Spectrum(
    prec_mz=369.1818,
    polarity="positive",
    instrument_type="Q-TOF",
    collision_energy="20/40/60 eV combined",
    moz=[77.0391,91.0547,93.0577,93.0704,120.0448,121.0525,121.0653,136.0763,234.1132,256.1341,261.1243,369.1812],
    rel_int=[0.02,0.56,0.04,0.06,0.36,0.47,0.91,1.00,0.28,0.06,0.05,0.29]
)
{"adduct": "[M+H]+", "formula": "C21H24N2O4", "groups": "amide, lactam, methoxy, benzene ring", "smiles": "COc1ccccc1CN(C)C(=O)C1CC(=O)N(c2ccccc2OC)C1"}
